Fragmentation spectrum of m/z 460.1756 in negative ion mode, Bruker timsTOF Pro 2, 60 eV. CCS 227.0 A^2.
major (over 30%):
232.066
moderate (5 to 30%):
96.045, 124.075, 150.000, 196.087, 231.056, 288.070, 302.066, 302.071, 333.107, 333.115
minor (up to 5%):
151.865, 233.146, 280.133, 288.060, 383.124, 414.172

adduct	[M+HCOO]-
formula	C21H26ClN5O2
smiles	C(=O)(CC1CCN(C(=O)c2cc(Nc3nc(C)cc(C)n3)ccc2Cl)CC1)NC
